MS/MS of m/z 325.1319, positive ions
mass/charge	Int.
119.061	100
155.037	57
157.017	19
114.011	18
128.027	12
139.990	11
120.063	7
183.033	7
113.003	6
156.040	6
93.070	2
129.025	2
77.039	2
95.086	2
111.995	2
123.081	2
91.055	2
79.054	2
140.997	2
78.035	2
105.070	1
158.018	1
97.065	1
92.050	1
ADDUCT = [M+H]+
NEUTRAL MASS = 324.1241
FORMULA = C16H21ClN2O3
SMILES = CCOC1CC(NC(=O)c2ccncc2Cl)C12CCOCC2
NAME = 3-chloro-N-[(1R,3R)-3-ethoxy-7-oxaspiro[3.5]nonan-1-yl]pyridine-4-carboxamide
INSTRUMENT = Bruker timsTOF Pro 2
COLLISION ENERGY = 40 eV
CCS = 185.3
